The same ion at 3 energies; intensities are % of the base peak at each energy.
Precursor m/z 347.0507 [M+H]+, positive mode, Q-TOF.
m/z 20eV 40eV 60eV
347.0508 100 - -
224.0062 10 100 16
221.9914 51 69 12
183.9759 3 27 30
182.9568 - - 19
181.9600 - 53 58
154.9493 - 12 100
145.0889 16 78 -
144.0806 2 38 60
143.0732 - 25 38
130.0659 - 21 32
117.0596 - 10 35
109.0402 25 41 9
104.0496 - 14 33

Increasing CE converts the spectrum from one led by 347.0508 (C15H16BrN4O+) to one led by 154.9493 (C6H4Br+).
Which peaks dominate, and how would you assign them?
224.0062 C10H11BrN+, 221.9914 C10H9BrN+, 183.9759 C7H7BrN+, 181.9600 C7H5BrN+, 154.9493 C6H4Br+, 145.0889 C10H11N+, 144.0806 C10H10N+, 143.0732 C10H9N+
Formula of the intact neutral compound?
C15H15BrN4O
Best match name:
N-[1-(4-bromophenyl)pyrrolidin-3-yl]pyridazine-4-carboxamide
Output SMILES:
O=C(NC1CCN(c2ccc(Br)cc2)C1)c1ccnnc1
